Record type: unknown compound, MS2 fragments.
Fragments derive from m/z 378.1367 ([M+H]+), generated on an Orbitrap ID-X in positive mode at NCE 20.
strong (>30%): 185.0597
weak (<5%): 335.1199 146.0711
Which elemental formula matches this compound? C20H16FN5O2. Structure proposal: COc1ccc(C(=O)Nc2ccc(F)c(-n3nnnc3C)c2)c2ccccc12.
